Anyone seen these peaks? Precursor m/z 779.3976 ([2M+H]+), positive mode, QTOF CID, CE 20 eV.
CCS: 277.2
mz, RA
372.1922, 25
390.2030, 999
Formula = C20H27N3O5
Precursor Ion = C40H55N6O10+
Smiles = O=C1NCCC1C(=O)NCC1(O)CCN(C(=O)c2occ3c2CCCC3)CC1
